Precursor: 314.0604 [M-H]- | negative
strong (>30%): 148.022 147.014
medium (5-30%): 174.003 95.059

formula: C15H13N3O3S
fragments: 174.003 C9H4NOS-, 148.022 C8H6NS-
name: 5-(1-ethyl-1H-pyrazole-4-amido)-1-benzothiophene-2-carboxylic acid
smiles: CCn1cc(C(=O)Nc2ccc3sc(C(=O)O)cc3c2)cn1
instrument: Bruker timsTOF Pro 2
collision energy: 60 eV
ccs: 256.8
